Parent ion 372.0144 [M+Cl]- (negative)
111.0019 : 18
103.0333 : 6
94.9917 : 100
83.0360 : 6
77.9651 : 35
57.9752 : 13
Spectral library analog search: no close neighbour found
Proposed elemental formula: C8H15N7O2S3
Annotate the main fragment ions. 111.0019 C4H3N2S-; 103.0333 C3H7N2S-; 77.9651 NO2S-
Ring/double-bond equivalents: 5
Compound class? Azoles / Thiazoles
What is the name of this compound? famotidine
What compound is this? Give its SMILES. NC(N)=Nc1nc(CSCCC(N)=NS(N)(=O)=O)cs1
Instrument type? Orbitrap ID-X
Which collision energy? 60% (normalized)
